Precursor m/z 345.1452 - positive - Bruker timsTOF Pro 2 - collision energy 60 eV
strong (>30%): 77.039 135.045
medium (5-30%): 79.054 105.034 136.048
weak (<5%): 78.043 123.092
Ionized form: [M+H]+. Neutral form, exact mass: 344.1372. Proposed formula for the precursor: C18H21N2O5+. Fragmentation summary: 135.045 C8H7O2+, 105.034 C7H5O+, 79.054 C6H7+, 77.039 C6H5+. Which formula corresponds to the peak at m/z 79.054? C6H7+. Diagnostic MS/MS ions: 135.045 = methylenedioxybenzyl or methoxybenzoyl, 77.039 = phenyl. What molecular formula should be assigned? C18H20N2O5. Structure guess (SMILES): O=C(O)c1coc(CN(Cc2ccc3c(c2)OCO3)C2CCCC2)n1.
